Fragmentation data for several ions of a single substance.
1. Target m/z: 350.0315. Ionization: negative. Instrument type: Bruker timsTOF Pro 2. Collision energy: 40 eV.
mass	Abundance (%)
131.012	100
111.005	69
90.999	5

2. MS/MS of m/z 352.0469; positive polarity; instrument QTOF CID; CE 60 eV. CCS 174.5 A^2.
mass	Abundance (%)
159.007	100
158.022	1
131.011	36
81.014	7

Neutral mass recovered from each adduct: 351.0388 from 350.0315 as [M-H]-; 351.0396 from 352.0469 as [M+H]+.
{"formula": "C16H9ClF3N3O", "fragments": "from the [M-H]- precursor, 131.012 C6H2F3-; 111.005 C6HF2-; 90.999 C6F-", "smiles": "O=C(Nc1ccnn1-c1cccc(Cl)c1)c1c(F)cc(F)cc1F"}
